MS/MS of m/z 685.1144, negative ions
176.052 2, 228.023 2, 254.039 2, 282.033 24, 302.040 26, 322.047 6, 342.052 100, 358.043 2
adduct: [2M-H]-
formula: C14H12F3N3O2S
rdbe: 9
smiles: c1cnc(NC(=O)c2ccc(NC(=O)CCC(F)(F)F)cc2)s1
instrument: Bruker timsTOF Pro 2
collision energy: 20/40/60 eV combined
ccs: 253.3
